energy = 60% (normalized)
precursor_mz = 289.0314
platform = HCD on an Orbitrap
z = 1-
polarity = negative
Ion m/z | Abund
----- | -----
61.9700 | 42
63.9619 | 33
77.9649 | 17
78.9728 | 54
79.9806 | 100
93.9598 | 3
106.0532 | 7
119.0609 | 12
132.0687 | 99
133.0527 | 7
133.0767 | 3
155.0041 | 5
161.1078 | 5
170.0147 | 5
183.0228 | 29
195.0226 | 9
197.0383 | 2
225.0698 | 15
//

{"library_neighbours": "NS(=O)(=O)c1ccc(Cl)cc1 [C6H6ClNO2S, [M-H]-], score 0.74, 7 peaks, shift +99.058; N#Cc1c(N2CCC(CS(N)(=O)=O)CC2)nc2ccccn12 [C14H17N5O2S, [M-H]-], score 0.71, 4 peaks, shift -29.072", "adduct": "[M-H]-", "candidate_formulas": "C7H12F2N2O6S (+0.9 ppm), C9H9F2N4O3P (+2.2 ppm), C10H14N2O4S2 (-2.8 ppm), C8H8F2N6O2S (-3.7 ppm), C9H14Cl2F2N2O2 (-4.7 ppm); 32 CHNOPSFCl formulas within 5 ppm", "formula": "C10H14N2O4S2", "neutral_losses": "O2S (sulfur dioxide) to 225.0698", "class": "Sulfanilides", "groups": "aniline nitrogen, sulfonamide, benzene ring", "name": "sultiame", "smiles": "NS(=O)(=O)c1ccc(N2CCCCS2(=O)=O)cc1"}
